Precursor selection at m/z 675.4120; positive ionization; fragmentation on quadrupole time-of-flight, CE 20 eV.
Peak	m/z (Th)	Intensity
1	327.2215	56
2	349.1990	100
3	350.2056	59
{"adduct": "[2M+Na]+", "neutral_mass": "326.2107", "formula": "C19H26N4O"}
